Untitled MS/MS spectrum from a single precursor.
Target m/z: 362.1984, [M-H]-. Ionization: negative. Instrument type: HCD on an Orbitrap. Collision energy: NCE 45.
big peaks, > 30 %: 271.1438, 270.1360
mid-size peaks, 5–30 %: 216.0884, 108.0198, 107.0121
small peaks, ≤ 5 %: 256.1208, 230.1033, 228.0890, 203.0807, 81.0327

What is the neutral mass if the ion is [M-H]-? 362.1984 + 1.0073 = 363.2057 Da.
5 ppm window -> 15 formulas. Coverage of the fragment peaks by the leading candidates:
C21H25N5O -0.6 ppm, 100%
C13H29N7O3S +1.1 ppm, 90%
C18H26FN5O2 -3.8 ppm, 100%
Parsimony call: C21H25N5O (-0.6 ppm, RDBE 12) beats C18H26FN5O2, which covers the fragments equally but needs more heteroatom kinds.
Major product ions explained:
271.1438 C14H17N5O-, loss of C7H7
270.1360 C14H16N5O-, loss of toluene (C7H8)
256.1208 C13H14N5O-, loss of C8H10
230.1033 C11H12N5O-, loss of C10H12
216.0884 C10H10N5O-, loss of C11H14
108.0198 C4H2N3O-, loss of C17H22N2
107.0121 C4HN3O-, loss of C17H23N2
Portions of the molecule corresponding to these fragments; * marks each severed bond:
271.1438 *n1cc(NC(=O)c2cn(C)nc2C2CCCCC2)cn1
270.1360 *n1cc(NC(=O)c2cn(C)nc2C2CCCCC2)cn1
256.1208 *n1cc(NC(=O)c2cn(*)nc2C2CCCCC2)cn1
108.0198 *C(=O)Nc1cnn(*)c1
With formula C21H25N5O, the structure that explains the spectrum is C(=O)(Nc1cnn(Cc2ccccc2)c1)c1cn(C)nc1C1CCCCC1.
